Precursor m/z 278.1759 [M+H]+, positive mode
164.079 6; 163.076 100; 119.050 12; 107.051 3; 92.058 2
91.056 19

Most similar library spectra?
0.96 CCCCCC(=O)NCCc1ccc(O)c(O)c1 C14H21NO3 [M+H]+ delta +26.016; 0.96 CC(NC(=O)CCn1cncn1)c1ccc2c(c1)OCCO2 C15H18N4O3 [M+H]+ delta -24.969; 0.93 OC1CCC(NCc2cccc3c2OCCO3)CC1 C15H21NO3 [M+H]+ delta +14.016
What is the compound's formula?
C16H23NO3
Which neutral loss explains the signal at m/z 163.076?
C6H13NO
Unsaturation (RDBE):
6
Connectivity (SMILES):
OC1CCC(NC(C)c2ccc3c(c2)OCCO3)CC1
Instrument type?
Bruker timsTOF Pro 2
Collision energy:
40 eV
Collision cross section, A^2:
250.4
